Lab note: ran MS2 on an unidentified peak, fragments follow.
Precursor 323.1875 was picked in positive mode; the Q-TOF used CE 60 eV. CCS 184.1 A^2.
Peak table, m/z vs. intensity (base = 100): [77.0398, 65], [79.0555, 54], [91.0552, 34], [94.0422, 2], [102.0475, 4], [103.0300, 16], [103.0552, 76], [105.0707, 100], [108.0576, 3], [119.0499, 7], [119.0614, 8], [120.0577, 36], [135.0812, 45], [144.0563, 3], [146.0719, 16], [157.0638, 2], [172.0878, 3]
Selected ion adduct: [M+H]+. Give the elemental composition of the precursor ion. C19H23N4O+. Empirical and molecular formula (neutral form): C19H22N4O. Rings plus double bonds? 11. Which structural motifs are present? methoxy; tertiary amine; aniline nitrogen; nitrile; benzene ring; pyridine; piperazine. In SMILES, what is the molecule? COc1ccc(CCN2CCN(c3cc(C#N)ccn3)CC2)cc1.
